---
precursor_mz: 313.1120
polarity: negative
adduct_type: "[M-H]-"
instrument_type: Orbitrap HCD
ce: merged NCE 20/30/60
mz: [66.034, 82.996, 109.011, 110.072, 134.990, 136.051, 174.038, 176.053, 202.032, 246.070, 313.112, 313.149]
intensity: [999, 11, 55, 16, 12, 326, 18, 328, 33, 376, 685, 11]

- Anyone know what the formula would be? C16H18N4OS
- Structure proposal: Cc1n[nH]c(C)c1NC(=O)CC(c1ccsc1)n1cccc1
- What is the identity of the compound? EiM08-39301
